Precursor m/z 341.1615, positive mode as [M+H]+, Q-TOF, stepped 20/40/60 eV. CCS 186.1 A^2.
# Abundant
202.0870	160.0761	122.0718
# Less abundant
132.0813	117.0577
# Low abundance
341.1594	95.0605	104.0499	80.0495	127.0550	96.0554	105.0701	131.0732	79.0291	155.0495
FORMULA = C18H20N4O3
SMILES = CC(=O)N1CCCc2cc(C(=O)OCCNc3ncccn3)ccc21
